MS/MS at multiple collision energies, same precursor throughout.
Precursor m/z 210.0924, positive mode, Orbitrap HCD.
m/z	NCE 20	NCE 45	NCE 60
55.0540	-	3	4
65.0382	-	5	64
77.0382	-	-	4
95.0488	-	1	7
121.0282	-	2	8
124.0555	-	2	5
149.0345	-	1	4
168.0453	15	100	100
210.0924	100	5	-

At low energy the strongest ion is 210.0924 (C11H13FNO2+), but at high energy 168.0453 (C8H7FNO2+) outgrows it.
Which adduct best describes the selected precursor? [M+H]+. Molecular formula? C11H12FNO2. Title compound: 3-fluoro-4-pyrrolidinobenzoic acid. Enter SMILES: O=C(O)c1ccc(N2CCCC2)c(F)c1.
